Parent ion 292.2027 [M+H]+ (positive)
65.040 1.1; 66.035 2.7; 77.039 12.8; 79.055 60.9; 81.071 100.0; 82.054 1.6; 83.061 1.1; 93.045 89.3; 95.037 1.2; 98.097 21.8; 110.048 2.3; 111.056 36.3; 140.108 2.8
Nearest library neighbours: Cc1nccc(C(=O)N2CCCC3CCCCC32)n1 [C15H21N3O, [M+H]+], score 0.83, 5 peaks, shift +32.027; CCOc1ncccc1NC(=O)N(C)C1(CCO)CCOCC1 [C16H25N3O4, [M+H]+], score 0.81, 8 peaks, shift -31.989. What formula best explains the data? C16H25N3O2. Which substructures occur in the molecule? amide, pyridine. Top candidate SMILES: CC(=O)NC1CCC(Nc2cccnc2OC(C)C)CC1. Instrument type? Bruker timsTOF Pro 2. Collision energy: 60 eV. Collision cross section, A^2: 180.7.
